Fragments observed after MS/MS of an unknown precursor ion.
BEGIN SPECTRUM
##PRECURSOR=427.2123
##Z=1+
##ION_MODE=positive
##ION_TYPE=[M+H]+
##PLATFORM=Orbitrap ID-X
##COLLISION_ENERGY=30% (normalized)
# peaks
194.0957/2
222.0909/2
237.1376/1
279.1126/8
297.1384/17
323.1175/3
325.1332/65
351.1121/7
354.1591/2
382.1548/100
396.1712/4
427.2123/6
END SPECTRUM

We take [M+H]+, so the intact neutral weighs 427.2123 - 1.0073 = 426.2050 Da.
5 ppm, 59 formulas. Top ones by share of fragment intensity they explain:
C18H30N6O4S +0.2 ppm, 94%
C16H24F2N10O2 -0.4 ppm, 95%
C26H26N4O2 -1.3 ppm, 95%
C17H28FN8O2P -1.6 ppm, 94%
C15H31FN6O5S -2.4 ppm, 94%
Candidate C26H26N4O2 preferred (-1.3 ppm, RDBE 16); candidates such as C16H24F2N10O2 achieve the same coverage only with more heteroatom kinds.
Annotated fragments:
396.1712 C25H22N3O2+, loss of methylamine (CH5N)
382.1548 C24H20N3O2+, loss of dimethylamine or ethylamine (C2H7N)
351.1121 C23H15N2O2+, loss of C3H12N2
325.1332 C22H17N2O+, loss of C4H10N2O
297.1384 C21H17N2+, loss of C5H10N2O2
Substructures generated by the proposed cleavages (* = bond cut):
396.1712 *C(=O)c1ccc2c(C(=Nc3cccc(CN(C)C)c3)c3ccccc3)c(O)[nH]c2c1
382.1548 *Cc1cccc(N=C(c2ccccc2)c2c(O)[nH]c3cc(C(=O)NC)ccc23)c1
351.1121 *Cc1cccc(N=C(c2ccccc2)c2c(O)[nH]c3cc(C(*)=O)ccc23)c1
325.1332 *Cc1cccc(N=C(c2ccccc2)c2c(O)[nH]c3cc(*)ccc23)c1
Chemical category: Organoheterocyclic compounds > Indoles and derivatives > Indolecarboxylic acids and derivatives
Everything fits MEK inhibitor, C26H26N4O2, SMILES CNC(=O)c1ccc2c(C(=Nc3cccc(CN(C)C)c3)c3ccccc3)c(O)[nH]c2c1.
